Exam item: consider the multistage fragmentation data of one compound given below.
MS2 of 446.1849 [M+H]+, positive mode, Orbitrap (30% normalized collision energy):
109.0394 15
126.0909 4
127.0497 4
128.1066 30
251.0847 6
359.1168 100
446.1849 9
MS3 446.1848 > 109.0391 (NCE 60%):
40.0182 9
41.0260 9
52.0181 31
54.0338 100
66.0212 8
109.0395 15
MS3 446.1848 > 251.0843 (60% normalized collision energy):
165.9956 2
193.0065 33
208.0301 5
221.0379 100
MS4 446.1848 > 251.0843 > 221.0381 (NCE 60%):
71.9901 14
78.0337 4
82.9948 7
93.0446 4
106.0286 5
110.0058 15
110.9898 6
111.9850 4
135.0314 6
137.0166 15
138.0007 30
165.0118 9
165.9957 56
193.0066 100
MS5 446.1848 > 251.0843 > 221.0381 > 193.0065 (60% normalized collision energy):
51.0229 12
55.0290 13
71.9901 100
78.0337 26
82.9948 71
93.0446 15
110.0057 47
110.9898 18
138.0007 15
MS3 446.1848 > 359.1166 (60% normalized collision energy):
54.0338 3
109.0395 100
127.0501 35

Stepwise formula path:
C21H28N5O4S+ -(C16H23N3O3S)-> C5H5N2O+
C21H28N5O4S+ -(C9H13N3O2)-> C12H15N2O2S+ -(C2H6)-> C10H9N2O2S+ -(C2H4)-> C8H5N2O2S+
C21H28N5O4S+ -(C4H9NO)-> C17H19N4O3S+
Composition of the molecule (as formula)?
C21H27N5O4S
Inferred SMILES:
COc1ccc(OC)c2sc(N(CCCN3CCOCC3)C(=O)c3ccn(C)n3)nc12
